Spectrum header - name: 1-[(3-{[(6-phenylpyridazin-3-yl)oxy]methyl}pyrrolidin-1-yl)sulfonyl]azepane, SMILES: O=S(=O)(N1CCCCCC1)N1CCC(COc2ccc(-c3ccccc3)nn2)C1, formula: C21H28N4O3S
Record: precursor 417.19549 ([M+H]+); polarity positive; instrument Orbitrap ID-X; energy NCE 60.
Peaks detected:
strong (>30%): 79.02082 82.06476 84.08039 98.09605 162.05821
medium (5-30%): 44.04926 55.05394 69.06950 70.06475 97.01032 173.07098 191.08498
